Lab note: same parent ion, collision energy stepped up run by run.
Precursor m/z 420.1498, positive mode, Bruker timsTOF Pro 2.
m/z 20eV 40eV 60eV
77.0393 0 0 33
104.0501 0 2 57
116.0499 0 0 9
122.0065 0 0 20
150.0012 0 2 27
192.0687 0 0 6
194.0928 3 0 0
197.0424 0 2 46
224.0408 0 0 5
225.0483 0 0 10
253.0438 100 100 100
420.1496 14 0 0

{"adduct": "[M+H]+", "fragments": "253.0438 C14H9N2OS+; 77.0393 C6H5+", "formula": "C22H21N5O2S", "smiles": "Cc1noc(C2CCCN(C(=O)c3cn(-c4ccccc4)nc3-c3cccs3)C2)n1"}
